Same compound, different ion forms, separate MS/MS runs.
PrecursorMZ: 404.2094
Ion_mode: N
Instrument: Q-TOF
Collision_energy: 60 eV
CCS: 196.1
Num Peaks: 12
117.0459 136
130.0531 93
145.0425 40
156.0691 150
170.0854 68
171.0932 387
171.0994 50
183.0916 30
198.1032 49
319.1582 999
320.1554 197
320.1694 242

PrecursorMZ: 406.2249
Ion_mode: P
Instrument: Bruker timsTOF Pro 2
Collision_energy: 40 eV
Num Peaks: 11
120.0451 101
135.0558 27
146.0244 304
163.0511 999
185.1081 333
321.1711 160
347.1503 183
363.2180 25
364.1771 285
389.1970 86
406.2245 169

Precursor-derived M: 405.2167 from 404.2094 as [M-H]-; 405.2176 from 406.2249 as [M+H]+.
1. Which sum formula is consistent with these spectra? C23H27N5O2
2. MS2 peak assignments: from the [M+H]+ precursor, 364.1771 C20H22N5O2+, 347.1503 C20H19N4O2+, 185.1081 C12H13N2+, 163.0511 C8H7N2O2+, 146.0244 C8H4NO2+
3. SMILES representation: C(C)(C)n1c(C2CCCN(C(=O)c3cccc(NC(N)=O)c3)C2)nc2ccccc21
